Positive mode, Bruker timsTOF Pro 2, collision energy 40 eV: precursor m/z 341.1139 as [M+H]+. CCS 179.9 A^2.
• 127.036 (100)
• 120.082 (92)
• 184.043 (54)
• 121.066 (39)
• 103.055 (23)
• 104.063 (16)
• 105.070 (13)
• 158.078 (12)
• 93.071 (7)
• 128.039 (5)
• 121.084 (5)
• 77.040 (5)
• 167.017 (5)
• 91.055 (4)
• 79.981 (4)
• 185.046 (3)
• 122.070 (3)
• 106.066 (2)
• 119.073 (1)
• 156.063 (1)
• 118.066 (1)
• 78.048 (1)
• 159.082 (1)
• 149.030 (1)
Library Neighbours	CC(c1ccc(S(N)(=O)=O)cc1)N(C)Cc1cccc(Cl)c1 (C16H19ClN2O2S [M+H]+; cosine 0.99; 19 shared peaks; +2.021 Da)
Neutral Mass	340.1057
Formula	C16H18F2N2O2S
Fragments	184.043 C8H10NO2S+, 167.017 C8H7O2S+, 158.078 C8H10F2N+, 127.036 C7H5F2+, 105.070 C8H9+, 79.981 H2NO2S+
Rdbe	8
Smiles	CC(c1ccc(S(N)(=O)=O)cc1)N(C)Cc1cc(F)ccc1F
